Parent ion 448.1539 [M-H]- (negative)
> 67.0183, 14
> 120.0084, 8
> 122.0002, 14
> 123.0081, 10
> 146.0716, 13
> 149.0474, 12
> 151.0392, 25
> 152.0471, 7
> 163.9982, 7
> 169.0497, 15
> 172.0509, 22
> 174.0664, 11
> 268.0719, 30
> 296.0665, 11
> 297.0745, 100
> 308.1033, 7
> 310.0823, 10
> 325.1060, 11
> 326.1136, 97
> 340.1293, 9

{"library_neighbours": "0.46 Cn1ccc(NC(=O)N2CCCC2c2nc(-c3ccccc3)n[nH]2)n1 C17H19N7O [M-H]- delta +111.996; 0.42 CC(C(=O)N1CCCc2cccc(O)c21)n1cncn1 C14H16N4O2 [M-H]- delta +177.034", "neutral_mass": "449.1621", "candidate_formulas": "C20H22F3N7S (+0.5 ppm), C21H27N3O6S (-2.0 ppm), C14H33ClN5O5PS (-3.7 ppm), C17H37ClNO4PS2 (+4.8 ppm); 101 CHNOPSFCl formulas within 5 ppm", "formula": "C21H27N3O6S", "fragments": "174.0664 C9H8N3O-, 146.0716 C8H8N3-", "smiles": "CCOc1cc(C(=O)Nc2ccc3c(c2)N(C)S(=O)(=O)N3C)cc(OCC)c1OCC", "instrument": "Orbitrap ID-X", "collision_energy": "NCE 60"}
